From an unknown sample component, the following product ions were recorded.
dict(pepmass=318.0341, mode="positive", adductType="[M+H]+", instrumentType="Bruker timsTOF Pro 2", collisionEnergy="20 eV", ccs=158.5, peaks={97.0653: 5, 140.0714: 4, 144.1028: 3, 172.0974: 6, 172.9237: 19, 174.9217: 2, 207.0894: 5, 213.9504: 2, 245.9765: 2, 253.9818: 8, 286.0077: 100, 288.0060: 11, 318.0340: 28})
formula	C12H16BrNO4
smiles	COCC1CC(OC)CN1C(=O)c1occc1Br
name	(2S,4R)-1-(3-bromofuran-2-carbonyl)-4-methoxy-2-(methoxymethyl)pyrrolidine
